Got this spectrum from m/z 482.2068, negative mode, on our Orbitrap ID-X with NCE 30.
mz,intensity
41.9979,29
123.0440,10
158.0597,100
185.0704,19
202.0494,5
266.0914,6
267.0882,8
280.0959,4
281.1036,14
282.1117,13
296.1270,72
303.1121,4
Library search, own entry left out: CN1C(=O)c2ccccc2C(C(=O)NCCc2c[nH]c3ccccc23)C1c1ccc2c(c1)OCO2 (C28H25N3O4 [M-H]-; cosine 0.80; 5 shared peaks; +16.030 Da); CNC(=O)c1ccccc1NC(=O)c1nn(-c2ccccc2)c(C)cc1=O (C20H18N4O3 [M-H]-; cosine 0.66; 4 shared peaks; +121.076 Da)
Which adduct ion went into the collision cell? [M-H]-
State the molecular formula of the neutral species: C29H29N3O4
Based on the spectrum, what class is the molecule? Isoquinolines and derivatives / Isoquinolones and derivatives
Assigned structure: COc1ccc(C2C(C(=O)NCCc3c[nH]c4ccccc34)c3ccccc3C(=O)N2C)cc1OC
